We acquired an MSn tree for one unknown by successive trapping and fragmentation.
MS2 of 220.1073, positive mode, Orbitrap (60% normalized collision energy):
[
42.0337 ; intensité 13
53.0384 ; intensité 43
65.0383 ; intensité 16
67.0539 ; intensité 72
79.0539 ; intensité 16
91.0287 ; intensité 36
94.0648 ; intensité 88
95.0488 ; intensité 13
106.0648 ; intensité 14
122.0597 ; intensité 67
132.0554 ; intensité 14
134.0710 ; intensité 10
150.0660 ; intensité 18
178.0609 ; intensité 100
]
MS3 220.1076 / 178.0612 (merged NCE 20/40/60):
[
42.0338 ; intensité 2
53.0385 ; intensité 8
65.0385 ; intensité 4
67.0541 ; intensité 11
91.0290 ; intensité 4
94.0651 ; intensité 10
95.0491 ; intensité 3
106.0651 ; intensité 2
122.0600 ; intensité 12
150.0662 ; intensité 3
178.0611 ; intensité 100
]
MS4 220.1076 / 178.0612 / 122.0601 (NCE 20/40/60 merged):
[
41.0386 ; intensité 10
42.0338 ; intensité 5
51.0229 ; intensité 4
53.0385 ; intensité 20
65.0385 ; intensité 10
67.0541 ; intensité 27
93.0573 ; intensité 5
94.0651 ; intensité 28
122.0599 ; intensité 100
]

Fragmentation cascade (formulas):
C11H14N3O2+, minus C3H6 gives C8H8N3O2+, minus CN2O gives C7H8NO+
adduct: [M+H]+
formula: C11H13N3O2
name: 1-Isopropyl-6-methyl-1H-pyrazolo[3,4-b]pyridine-4-carboxylic acid
smiles: Cc1cc(C(=O)O)c2cnn(C(C)C)c2n1
